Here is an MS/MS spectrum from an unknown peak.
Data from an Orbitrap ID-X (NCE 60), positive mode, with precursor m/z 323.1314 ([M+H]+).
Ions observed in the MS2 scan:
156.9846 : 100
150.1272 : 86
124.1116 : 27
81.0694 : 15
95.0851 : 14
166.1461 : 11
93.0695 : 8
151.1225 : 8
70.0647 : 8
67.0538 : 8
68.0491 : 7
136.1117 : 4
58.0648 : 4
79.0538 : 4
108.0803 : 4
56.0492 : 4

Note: [M+H]+ assumed; M = 323.1314 - 1.0073 = 322.1241 Da.
Of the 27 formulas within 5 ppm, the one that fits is C17H20ClFN2O (-2.2 ppm, RDBE 8).
The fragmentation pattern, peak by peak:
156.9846 C7H3ClFO+, loss of C10H18N2
150.1272 C10H16N+, loss of C7H5ClFNO
124.1116 C8H14N+, loss of C9H7ClFNO
95.0851 C7H11+, loss of C10H10ClFN2O
81.0694 C6H9+, loss of C11H12ClFN2O
Suggested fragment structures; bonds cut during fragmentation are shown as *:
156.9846 *C(=O)c1ccc(F)cc1Cl
150.1272 *CC(C*)N1CC2CCCC2C1
124.1116 *C(*)N1CC2CCCC2C1
95.0851 *CC1CCCC1C*
We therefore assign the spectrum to O=C(c1ccc(F)cc1Cl)N1CC(N2CC3CCCC3C2)C1, a compound of formula C17H20ClFN2O.
